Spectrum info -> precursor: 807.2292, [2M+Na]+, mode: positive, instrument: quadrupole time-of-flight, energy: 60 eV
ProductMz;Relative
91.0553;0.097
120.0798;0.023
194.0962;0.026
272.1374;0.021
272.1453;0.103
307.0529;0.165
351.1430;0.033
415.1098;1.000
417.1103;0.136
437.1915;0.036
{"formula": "C22H20N2O3S", "rdbe": "14", "smiles": "O=C(CNS(=O)(=O)Cc1ccccc1)Nc1ccc2c(c1)Cc1ccccc1-2"}
